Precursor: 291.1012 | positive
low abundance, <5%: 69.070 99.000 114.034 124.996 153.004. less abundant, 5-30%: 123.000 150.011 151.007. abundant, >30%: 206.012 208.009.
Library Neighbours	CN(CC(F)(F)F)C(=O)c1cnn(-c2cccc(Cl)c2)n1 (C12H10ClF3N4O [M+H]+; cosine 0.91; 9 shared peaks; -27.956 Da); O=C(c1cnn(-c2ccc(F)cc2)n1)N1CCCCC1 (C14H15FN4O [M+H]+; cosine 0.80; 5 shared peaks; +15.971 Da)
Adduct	[M+H]+
Candidate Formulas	C17H16F2S (-0.5 ppm), C7H14F4N6S (+0.8 ppm), C14H15ClN4O (+1.7 ppm); 51 CHNOPSFCl formulas within 10 ppm
Formula	C14H15ClN4O
Precursor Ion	C14H16ClN4O+
Fragments	206.012 C9H5ClN3O+
Smiles	C1CCC1(C)NC(=O)c1cnn(-c2ccc(Cl)cc2)n1
Instrument	Bruker timsTOF Pro 2
Collision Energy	40 eV
Ccs	171.8
